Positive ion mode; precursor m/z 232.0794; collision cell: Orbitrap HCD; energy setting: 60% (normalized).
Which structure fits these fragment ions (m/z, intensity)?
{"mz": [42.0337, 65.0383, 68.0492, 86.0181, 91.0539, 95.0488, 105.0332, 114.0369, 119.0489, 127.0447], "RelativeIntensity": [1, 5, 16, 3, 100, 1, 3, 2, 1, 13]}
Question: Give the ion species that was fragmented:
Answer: [M]+
Question: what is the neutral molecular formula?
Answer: C13H14NOS+
Question: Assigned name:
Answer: Alagebrium
Question: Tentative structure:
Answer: Cc1sc[n+](CC(=O)c2ccccc2)c1C
